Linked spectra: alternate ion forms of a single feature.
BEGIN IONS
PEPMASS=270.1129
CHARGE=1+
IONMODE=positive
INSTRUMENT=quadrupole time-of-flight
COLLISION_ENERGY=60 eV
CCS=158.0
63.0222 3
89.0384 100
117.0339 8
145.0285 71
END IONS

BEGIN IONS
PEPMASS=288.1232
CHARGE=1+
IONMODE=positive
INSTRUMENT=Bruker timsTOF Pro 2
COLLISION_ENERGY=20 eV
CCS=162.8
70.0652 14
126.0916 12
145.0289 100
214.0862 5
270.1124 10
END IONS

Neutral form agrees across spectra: 287.1162 from 270.1129 as [M+H-H2O]+, 287.1159 from 288.1232 as [M+H]+.
1. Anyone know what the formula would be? C16H17NO4
2. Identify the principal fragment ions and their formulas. from the [M+H-H2O]+ precursor, 145.0285 C9H5O2+; 117.0339 C8H5O+; 89.0384 C7H5+
3. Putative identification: 3-[1-(1-benzofuran-3-yl)-N-cyclopropylformamido]-2-methylpropanoic acid
4. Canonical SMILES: C1CC1N(CC(C)C(=O)O)C(=O)c1coc2ccccc12
